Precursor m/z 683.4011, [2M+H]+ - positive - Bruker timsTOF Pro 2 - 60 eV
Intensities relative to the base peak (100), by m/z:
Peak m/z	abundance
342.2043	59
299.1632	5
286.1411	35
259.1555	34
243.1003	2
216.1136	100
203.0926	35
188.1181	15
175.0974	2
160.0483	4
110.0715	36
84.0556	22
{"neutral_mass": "341.1964", "formula": "C17H23N7O", "fragments": "342.2043 C17H24N7O+, 286.1411 C13H16N7O+, 259.1555 C14H19N4O+, 216.1136 C12H14N3O+, 203.0926 C10H11N4O+, 188.1181 C11H14N3+, 110.0715 C5H8N3+, 84.0556 C3H6N3+", "smiles": "CCC(C)n1ncc2c(C(=O)NC(C)c3nncn3C)cc(C)nc21"}
